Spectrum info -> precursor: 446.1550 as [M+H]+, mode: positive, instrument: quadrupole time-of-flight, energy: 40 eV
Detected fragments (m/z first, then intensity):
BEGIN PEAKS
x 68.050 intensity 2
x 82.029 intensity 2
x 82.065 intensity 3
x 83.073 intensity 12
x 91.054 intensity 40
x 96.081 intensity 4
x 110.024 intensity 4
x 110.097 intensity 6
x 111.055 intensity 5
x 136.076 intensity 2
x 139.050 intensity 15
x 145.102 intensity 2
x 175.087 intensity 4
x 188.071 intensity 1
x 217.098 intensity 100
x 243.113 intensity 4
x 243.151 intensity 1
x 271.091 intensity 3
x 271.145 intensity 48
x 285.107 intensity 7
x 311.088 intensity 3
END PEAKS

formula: C22H24FN3O4S
smiles: O=C1CC(N2CCC(NS(=O)(=O)c3ccc(F)cc3)CC2)C(=O)N1Cc1ccccc1
